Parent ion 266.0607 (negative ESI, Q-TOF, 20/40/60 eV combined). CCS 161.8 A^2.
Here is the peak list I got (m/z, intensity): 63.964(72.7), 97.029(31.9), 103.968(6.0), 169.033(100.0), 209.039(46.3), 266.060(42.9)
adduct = [M-H]-
precursor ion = C11H12N3O3S-
formula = C11H13N3O3S
rdbe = 7
name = N-(5-methyl-1,2,4-oxadiazol-3-yl)-1-(3-methylphenyl)methanesulfonamide
smiles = Cc1cccc(CS(=O)(=O)Nc2noc(C)n2)c1
